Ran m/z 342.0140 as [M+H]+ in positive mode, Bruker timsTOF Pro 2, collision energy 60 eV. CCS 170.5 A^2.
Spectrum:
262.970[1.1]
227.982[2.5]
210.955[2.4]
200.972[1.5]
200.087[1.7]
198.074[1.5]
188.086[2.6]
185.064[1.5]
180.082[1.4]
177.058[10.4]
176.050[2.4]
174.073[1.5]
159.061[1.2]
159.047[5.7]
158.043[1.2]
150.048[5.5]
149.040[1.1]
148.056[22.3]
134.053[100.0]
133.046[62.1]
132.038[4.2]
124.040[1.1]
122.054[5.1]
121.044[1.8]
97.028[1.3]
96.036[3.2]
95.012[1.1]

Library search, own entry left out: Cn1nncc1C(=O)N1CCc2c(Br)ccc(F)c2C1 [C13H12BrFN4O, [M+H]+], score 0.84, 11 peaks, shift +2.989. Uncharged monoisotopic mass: 341.0063. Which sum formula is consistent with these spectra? C14H13BrFNO3. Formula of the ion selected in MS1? C14H14BrFNO3+. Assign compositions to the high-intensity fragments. 177.058 C10H8FNO+; 148.056 C9H7FN+; 134.053 C9H7F+; 133.046 C9H6F+; 122.054 C8H7F+. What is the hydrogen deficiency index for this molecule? 8. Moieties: carboxylic acid; amide; benzene ring; aryl fluoride; aryl bromide. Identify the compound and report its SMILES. O=C(O)C1CC1C(=O)N1CCc2c(Br)cc(F)cc2C1.
